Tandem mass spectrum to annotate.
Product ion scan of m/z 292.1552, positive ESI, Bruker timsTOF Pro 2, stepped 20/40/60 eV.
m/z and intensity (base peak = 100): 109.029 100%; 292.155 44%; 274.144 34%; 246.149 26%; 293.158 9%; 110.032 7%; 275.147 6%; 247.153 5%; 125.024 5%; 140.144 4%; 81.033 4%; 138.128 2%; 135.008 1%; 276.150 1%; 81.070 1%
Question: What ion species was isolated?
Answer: [M+H]+
Question: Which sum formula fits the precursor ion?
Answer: C16H22NO4+
Question: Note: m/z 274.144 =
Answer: C16H20NO3+
Question: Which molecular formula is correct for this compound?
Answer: C16H21NO4
Question: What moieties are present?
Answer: carboxylic acid, amide, pyrrolidine, furan
Question: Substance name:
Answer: 2-(3-{2-azaspiro[4.5]decane-2-carbonyl}furan-2-yl)acetic acid
Question: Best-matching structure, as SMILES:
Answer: O=C(O)Cc1occc1C(=O)N1CCC2(CCCCC2)C1
